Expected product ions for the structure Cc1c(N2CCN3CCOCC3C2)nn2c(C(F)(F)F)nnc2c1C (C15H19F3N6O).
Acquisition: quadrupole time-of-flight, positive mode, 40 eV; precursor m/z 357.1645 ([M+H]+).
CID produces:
strong (>30%): 258.0964 [C10H11F3N5+]
medium (5-30%): 357.1656 [C15H20F3N6O+] 238.0907 161.0959 312.1308 337.1592 [C15H19F2N6O+]
weak (<5%): 284.1124 [C12H13F3N5+] 270.0966 [C11H11F3N5+] 135.0927 311.1238 [C13H14F3N6+] 100.0763 [C5H10NO+] 230.0908 88.0763 [C4H10NO+] 240.1056 [C10H12F2N5+] 224.0752 355.1493
CCS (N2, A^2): 174.3
